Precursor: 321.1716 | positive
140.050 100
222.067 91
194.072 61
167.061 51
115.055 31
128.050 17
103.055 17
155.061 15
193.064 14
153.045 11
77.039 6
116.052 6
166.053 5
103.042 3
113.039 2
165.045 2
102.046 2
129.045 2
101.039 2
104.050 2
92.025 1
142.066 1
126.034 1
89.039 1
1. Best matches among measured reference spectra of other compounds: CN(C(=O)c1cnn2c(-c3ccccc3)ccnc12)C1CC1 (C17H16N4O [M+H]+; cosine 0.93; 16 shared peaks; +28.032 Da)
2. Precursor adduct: [M+H]+
3. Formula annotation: C19H20N4O
4. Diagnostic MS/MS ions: 77.039 = phenyl
5. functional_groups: amide, benzene ring, pyrazole, pyrimidine
6. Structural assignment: n12ncc(C(=O)N(CC)CC3CC3)c1nccc2-c1ccccc1
7. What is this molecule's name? N-(cyclopropylmethyl)-N-ethyl-7-phenylpyrazolo[1,5-a]pyrimidine-3-carboxamide
8. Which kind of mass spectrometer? Bruker timsTOF Pro 2
9. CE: 60 eV
10. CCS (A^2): 177.2
